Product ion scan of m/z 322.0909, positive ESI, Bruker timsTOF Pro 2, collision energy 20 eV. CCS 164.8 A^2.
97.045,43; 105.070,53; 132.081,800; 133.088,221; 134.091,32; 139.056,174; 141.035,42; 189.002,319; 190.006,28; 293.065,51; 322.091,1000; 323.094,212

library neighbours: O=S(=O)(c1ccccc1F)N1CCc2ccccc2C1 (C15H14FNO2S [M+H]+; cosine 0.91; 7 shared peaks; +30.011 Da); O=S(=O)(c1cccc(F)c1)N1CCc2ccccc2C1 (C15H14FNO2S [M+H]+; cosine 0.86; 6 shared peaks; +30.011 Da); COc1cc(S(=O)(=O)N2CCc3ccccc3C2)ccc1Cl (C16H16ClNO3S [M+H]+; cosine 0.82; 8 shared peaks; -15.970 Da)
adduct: [M+H]+
neutral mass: 321.0835
formula: C16H16FNO3S
fragments: 293.065 C15H14FO3S+; 189.002 C7H6FO3S+; 132.081 C9H10N+; 105.070 C8H9+; 97.045 C6H6F+
smiles: COc1ccc(F)cc1S(=O)(=O)N1CCc2ccccc2C1
name: 2-(5-fluoro-2-methoxybenzenesulfonyl)-1,2,3,4-tetrahydroisoquinoline
